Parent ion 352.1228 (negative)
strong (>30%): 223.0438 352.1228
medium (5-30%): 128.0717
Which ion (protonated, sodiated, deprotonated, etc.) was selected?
[M-H]-
Molecular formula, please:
C17H23NO5S
Which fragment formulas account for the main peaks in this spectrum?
223.0438 C11H11O3S-, 128.0717 C6H10NO2-
Write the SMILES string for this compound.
CC1(C(=O)O)CCN(C(=O)CS(=O)(=O)CCCc2ccccc2)C1
Which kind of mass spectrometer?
Bruker timsTOF Pro 2
Energy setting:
20 eV
CCS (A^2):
179.3
